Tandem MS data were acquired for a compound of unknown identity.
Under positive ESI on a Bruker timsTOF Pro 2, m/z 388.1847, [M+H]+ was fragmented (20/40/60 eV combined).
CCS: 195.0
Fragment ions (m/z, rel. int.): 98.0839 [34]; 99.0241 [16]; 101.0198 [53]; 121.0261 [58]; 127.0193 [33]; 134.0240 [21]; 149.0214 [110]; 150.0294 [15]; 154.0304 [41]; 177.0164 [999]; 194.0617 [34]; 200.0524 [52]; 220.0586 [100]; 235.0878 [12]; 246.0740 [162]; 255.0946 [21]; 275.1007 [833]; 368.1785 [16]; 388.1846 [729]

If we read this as [M+H]+, the neutral should be 388.1847 - 1.0073 = 387.1774 Da.
We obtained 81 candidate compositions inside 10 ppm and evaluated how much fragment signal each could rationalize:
C18H24F3N3O3 +1.2 ppm, 100%
C13H22FN9O4 -1.2 ppm, 100%
C14H23F2N9S +2.3 ppm, 100%
C21H23F2N3O2 +4.1 ppm, 100%
Coverage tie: C18H24F3N3O3 and C13H22FN9O4. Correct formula C18H24F3N3O3, mass error +1.2 ppm, RDBE 7.
My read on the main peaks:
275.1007 C12H14F3N2O2+, loss of C6H11NO
246.0740 C11H11F3NO2+, loss of C7H14N2O
220.0586 C9H9F3NO2+, loss of C9H16N2O
177.0164 C7H4F3O2+, loss of C11H21N3O
149.0214 C6H4F3O+, loss of C12H21N3O2
121.0261 C5H4F3+, loss of C13H21N3O3
101.0198 C5H3F2+, loss of C13H22FN3O3
Product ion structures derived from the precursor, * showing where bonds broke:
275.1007 *CN1CCN(C(=O)c2cc(C)oc2C(F)(F)F)CC1
246.0740 *CCN(CC*)C(=O)c1cc(C)oc1C(F)(F)F
177.0164 *C(=O)c1cc(C)oc1C(F)(F)F
149.0214 *c1cc(C)oc1C(F)(F)F
These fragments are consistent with 2-{4-[5-methyl-2-(trifluoromethyl)furan-3-carbonyl]piperazin-1-yl}-1-(piperidin-1-yl)ethan-1-one, C18H24F3N3O3 (C1CN(CC(=O)N2CCCCC2)CCN1C(=O)c1cc(C)oc1C(F)(F)F).
